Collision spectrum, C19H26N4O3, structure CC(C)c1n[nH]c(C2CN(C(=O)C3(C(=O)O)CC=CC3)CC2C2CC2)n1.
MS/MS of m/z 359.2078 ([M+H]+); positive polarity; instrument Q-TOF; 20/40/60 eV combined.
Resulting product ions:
m/z 315.219 intensité 1.00, m/z 221.176 intensité 0.57, m/z 192.150 intensité 0.30, m/z 297.208 intensité 0.24, m/z 112.087 intensité 0.09, m/z 150.103 intensité 0.08, m/z 138.103 intensité 0.08
